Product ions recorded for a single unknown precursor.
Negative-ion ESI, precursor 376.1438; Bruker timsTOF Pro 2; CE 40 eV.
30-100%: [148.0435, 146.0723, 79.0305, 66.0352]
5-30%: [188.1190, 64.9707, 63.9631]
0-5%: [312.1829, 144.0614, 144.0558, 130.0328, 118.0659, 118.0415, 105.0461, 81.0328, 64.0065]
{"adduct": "[M-H]-", "formula": "C17H23N5O3S", "smiles": "Cn1ncc(C(=O)N2CC(S(=O)(=O)NC3CCCC3)C2)c1-n1cccc1"}
